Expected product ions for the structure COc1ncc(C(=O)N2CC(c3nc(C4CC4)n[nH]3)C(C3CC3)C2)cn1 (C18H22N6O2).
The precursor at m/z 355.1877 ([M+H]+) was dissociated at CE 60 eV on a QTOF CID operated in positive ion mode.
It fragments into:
Large (over 30%): 137.035 [C6H5N2O2+] 96.008
Small (up to 5%): 82.029
CCS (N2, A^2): 188.4
